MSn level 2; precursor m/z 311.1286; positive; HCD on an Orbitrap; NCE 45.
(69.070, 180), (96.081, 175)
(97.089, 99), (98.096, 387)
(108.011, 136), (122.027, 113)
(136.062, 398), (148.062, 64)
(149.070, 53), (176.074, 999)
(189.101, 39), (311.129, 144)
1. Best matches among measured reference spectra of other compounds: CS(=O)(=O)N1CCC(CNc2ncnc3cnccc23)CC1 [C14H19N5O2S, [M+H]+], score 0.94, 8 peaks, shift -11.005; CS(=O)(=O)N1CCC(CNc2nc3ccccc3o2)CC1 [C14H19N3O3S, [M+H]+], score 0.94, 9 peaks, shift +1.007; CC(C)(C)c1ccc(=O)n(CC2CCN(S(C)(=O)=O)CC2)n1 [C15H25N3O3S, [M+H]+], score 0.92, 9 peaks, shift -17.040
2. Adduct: [M+H]+
3. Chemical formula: C12H18N6O2S
4. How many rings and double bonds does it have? 7
5. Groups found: sulfonamide; piperidine; pyrazole; pyrimidine
6. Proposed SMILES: CS(=O)(=O)N1CCC(CNc2ncnc3[nH]ncc23)CC1
